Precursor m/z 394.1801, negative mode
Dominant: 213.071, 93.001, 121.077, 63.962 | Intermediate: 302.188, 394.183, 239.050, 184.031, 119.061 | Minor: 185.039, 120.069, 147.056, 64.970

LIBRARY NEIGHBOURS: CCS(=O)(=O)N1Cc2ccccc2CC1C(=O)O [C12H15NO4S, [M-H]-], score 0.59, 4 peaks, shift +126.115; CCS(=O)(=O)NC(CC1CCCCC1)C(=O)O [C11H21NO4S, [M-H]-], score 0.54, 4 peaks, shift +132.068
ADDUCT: [M-H]-
NEUTRAL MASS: 395.1879
CANDIDATE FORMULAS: C19H29N3O4S (-1.3 ppm), C13H28F3N3O7 (-1.4 ppm), C14H29F4N3O3S (+2.0 ppm), C21H30ClNO4 (+2.6 ppm); 41 CHNOPSFCl formulas within 5 ppm
FORMULA: C19H29N3O4S
SMILES: CCS(=O)(=O)Nc1ccc(NC(=O)NC2C(C)C(OC)C23CCC3)cc1C
INSTRUMENT: Orbitrap ID-X
COLLISION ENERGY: NCE 45%
